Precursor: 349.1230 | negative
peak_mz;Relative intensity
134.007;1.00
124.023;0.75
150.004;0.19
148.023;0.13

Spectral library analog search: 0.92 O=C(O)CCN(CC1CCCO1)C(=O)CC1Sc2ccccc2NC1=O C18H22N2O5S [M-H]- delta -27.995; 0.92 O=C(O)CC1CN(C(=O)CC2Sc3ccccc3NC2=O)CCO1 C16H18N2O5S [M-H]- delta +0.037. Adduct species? [M-H]-. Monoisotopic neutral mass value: 350.1300. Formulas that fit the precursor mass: C17H22N2O4S (+0.7 ppm), C14H23FN2O5S (-2.6 ppm), C12H17F3N6O3 (-3.3 ppm), C10H23FN2O10 (-9.7 ppm), C12H26ClF2N2O3P (-10.0 ppm); 79 CHNOPSFCl formulas within 10 ppm. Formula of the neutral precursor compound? C17H22N2O4S. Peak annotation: 148.023 C8H6NS-, 134.007 C7H4NS-, 124.023 C6H6NS-. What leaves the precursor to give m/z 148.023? C9H15NO4. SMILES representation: CN(CC1(O)CCOCC1)C(=O)CC1Sc2ccccc2NC1=O. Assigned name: N-[(4-hydroxyoxan-4-yl)methyl]-N-methyl-2-(3-oxo-3,4-dihydro-2H-1,4-benzothiazin-2-yl)acetamide. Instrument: Bruker timsTOF Pro 2. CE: 60 eV. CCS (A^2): 184.5.
